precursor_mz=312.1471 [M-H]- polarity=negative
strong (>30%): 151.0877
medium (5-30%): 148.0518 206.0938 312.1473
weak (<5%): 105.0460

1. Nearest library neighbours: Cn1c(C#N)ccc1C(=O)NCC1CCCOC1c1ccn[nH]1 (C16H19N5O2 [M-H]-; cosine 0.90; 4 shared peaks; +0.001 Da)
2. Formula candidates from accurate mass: C16H19N5O2 (+1.6 ppm), C13H20FN5O3 (-2.0 ppm), C12H27NO6S (-4.9 ppm), C9H24N5O5P (+9.2 ppm); 27 CHNOPSFCl formulas within 10 ppm
3. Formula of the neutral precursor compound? C16H19N5O2
4. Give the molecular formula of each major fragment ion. 206.0938 C10H12N3O2-; 151.0877 C8H11N2O-; 148.0518 C7H6N3O-
5. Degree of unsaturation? 10
6. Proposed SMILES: Cn1c(C#N)ccc1C(=O)NCC1CCCOC1c1cn[nH]c1
7. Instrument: Bruker timsTOF Pro 2
8. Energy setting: 20 eV
9. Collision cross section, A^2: 177.7
